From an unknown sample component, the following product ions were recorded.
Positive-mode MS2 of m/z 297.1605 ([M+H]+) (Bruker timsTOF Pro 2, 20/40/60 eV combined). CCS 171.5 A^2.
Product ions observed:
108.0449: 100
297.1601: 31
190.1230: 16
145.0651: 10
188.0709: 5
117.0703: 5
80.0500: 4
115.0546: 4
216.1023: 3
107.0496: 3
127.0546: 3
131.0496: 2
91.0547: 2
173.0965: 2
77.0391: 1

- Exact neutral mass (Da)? 296.1525
- Precursor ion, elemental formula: C18H21N2O2+
- MS2 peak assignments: 190.1230 C12H16NO+, 145.0651 C10H9O+, 108.0449 C6H6NO+
- Which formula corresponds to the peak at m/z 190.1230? C12H16NO+
- Seeing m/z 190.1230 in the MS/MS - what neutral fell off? C6H5NO
- Which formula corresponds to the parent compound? C18H20N2O2
- Calc. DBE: 10
- What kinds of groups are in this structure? amide, benzene ring, pyrrolidine
- Identified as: 1'-(2-methyl-1H-pyrrole-3-carbonyl)-3,4-dihydrospiro[1-benzopyran-2,3'-pyrrolidine]
- Proposed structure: Cc1[nH]ccc1C(=O)N1CCC2(CCc3ccccc3O2)C1
